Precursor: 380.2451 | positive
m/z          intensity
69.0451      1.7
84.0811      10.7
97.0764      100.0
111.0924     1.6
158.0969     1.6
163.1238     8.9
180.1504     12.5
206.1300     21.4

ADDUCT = [M+H]+
FORMULA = C22H29N5O
DIAGNOSTIC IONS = 84.0811 = tetrahydropyridinium (piperidine type)
RDBE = 11
SMILES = c1(C2CCCCN2C(=O)NCCc2c[nH]c3cc(C)ccc23)nccn1CC
INSTRUMENT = Bruker timsTOF Pro 2
COLLISION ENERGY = 40 eV
CCS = 184.6
